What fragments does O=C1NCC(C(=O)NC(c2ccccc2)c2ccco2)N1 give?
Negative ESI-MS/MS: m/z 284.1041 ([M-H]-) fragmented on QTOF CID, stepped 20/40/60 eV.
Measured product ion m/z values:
99.0200[30]
128.0453[11]
159.0572[4]
170.0612[7]
172.0764[10]
184.0762[3]
185.0719[23]
198.0927[4]
212.0718[10]
214.0624[57]
224.0696[4]
228.0750[2]
241.0977[20]
255.0780[4]
284.1052[100]
CCS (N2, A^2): 169.3
